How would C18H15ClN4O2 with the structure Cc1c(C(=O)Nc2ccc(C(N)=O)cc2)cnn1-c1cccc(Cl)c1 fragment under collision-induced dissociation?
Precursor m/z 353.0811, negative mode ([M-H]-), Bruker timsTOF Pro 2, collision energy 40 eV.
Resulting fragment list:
**Large** 126.0119, 135.0564 [C7H7N2O-], 191.0385 [C10H8ClN2-]
**Medium** 92.0508 [C6H6N-], 150.0115, 155.0613 [C10H7N2-]
**Small** 117.0460 [C7H5N2-], 164.0269
CCS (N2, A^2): 191.5
